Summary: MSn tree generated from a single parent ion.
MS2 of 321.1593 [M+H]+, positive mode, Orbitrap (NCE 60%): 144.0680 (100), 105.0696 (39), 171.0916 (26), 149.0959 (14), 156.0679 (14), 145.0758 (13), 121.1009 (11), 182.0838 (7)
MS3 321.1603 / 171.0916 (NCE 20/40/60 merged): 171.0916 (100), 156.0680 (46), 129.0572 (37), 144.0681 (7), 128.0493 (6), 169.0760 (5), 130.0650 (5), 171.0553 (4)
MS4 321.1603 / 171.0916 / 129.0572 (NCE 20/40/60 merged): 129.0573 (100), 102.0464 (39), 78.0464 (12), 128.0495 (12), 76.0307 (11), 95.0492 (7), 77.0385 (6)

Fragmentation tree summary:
C20H21N2O2+, minus C9H10O2 gives C11H11N2+, minus C2H4N gives C9H7N+
Neutral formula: C20H20N2O2
Structure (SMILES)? Cc1ccc(OC(C)C(=O)Nc2cccc3cccnc23)c(C)c1
